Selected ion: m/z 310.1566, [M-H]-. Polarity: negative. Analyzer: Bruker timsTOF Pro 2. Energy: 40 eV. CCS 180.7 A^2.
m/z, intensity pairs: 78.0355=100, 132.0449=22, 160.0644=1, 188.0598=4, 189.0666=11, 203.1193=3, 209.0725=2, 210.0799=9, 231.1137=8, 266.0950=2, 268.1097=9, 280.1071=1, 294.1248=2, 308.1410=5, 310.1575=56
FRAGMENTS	189.0666 C10H9N2O2-, 132.0449 C8H6NO-, 78.0355 C5H4N-
FORMULA	C18H21N3O2
RDBE	10
GROUPS	amide, benzene ring, pyridine
SMILES	Cc1ccc(NC(=O)c2cccnc2)cc1C(=O)N(C)C(C)C
